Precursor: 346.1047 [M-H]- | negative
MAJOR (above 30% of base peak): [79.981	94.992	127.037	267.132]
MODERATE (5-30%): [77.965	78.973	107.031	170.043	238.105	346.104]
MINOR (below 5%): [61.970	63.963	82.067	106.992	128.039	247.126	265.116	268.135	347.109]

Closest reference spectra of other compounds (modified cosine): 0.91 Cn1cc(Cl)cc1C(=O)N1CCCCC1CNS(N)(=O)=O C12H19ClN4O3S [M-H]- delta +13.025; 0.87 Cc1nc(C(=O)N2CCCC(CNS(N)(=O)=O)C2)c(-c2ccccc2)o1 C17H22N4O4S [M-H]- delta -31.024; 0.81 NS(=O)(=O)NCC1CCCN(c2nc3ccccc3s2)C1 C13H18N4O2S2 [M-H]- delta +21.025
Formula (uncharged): C14H19F2N3O3S
Which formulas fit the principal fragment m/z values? 267.132 C14H17F2N2O-, 127.037 C7H5F2-, 94.992 H3N2O2S-, 79.981 H2NO2S-, 77.965 NO2S-
Groups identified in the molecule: amide; sulfonamide; benzene ring; piperidine
Write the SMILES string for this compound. NS(=O)(=O)NCC1CCCN(C(=O)c2ccc(C(F)F)cc2)C1
Instrument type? Bruker timsTOF Pro 2
Which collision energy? 40 eV
CCS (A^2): 175.7
